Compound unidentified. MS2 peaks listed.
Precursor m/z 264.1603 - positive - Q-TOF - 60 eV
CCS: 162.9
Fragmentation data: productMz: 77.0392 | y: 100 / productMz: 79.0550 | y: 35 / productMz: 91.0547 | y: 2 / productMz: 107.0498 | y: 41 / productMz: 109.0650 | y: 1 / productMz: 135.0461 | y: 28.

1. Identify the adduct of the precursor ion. [M+H]+
2. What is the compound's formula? C15H21NO3
3. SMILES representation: Cc1ccc(C(=O)NCCC2CCCCO2)cc1O
